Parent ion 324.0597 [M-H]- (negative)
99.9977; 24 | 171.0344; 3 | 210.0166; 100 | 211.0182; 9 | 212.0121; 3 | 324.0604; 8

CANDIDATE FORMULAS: C12H15N5O2S2 (+0.8 ppm), C9H16N3O8P (-1.6 ppm), C7H16ClF3N5O2P (-3.8 ppm), C6H18Cl2FN7OS (+4.7 ppm), C7H19Cl2FN5O2P (+9.9 ppm); 79 CHNOPSFCl formulas within 10 ppm
FORMULA: C12H15N5O2S2
PRECURSOR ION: C12H14N5O2S2-
NAME: [3-({4-[2-(thiophen-2-yl)ethyl]-4H-1,2,4-triazol-3-yl}sulfanyl)propanoyl]urea
SMILES: NC(=O)NC(=O)CCSc1nncn1CCc1cccs1
INSTRUMENT: Bruker timsTOF Pro 2
COLLISION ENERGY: 20 eV
CCS: 168.2
